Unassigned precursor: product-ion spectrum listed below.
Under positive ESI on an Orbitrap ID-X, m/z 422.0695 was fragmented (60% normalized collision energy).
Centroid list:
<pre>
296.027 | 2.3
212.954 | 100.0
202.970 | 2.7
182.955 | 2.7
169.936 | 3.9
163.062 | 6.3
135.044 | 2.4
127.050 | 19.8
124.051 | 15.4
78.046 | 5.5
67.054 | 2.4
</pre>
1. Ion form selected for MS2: [M+H]+
2. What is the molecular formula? C18H20BrN3O4
3. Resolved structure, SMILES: COc1cnc(OC2CCN(C(=O)c3cc(OC)ccc3Br)CC2)nc1
4. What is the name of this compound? 2-{[1-(2-bromo-5-methoxybenzoyl)piperidin-4-yl]oxy}-5-methoxypyrimidine
